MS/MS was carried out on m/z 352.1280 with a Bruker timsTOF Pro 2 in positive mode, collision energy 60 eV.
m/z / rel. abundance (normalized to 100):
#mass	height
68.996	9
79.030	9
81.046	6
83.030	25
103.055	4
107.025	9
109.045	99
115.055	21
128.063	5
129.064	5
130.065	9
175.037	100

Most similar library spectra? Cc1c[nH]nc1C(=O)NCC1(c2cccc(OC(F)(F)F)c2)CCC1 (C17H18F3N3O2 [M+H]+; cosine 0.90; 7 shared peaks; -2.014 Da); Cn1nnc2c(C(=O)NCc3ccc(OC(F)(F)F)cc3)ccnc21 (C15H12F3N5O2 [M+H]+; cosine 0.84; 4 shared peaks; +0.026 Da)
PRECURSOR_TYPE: [M+H]+
Molecular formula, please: C17H16F3N3O2
Q: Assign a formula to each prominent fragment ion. 175.037 C8H6F3O+; 115.055 C9H7+; 68.996 CF3+
Groups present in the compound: amide; benzene ring; trifluoromethyl
Structural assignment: O=C(NCC1(c2cccc(OC(F)(F)F)c2)CCC1)c1cccnn1
Title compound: N-({1-[3-(trifluoromethoxy)phenyl]cyclobutyl}methyl)pyridazine-3-carboxamide
